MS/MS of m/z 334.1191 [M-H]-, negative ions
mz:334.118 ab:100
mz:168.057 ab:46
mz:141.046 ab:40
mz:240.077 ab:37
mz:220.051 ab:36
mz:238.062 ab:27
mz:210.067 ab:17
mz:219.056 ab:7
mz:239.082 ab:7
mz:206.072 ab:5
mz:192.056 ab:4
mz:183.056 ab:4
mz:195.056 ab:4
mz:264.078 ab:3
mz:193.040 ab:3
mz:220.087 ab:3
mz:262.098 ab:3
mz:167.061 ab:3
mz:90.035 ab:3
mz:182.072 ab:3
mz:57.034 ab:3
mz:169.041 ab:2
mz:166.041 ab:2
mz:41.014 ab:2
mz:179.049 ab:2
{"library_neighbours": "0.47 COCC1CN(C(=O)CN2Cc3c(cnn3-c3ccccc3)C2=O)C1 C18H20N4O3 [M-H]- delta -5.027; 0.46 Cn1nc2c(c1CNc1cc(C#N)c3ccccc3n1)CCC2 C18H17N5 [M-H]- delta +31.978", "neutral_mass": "335.1270", "formula": "C19H17N3O3", "class": "Diazanaphthalenes / Benzodiazines", "smiles": "Cc1ccc(CNc2ncnc3ccc(-c4ccc(CO)o4)cc23)o1", "instrument": "Orbitrap ID-X, MSn scans merged into one pseudo-MS2", "collision_energy": "stepped or merged NCE 20/40/45/60"}
